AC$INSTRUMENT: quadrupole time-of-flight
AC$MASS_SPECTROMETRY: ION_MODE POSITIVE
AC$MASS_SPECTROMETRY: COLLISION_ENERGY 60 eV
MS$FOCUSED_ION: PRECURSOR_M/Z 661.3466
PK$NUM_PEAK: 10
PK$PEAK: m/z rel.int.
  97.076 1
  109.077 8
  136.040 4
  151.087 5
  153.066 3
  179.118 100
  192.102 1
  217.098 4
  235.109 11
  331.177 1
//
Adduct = [2M+H]+
Neutral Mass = 330.1692
Formula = C17H22N4O3
Fragments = 235.109 C12H15N2O3+, 179.118 C10H15N2O+, 109.077 C6H9N2+
Smiles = CCn1cc(C2OCCCC2NC(=O)c2ccn(C)c(=O)c2)cn1
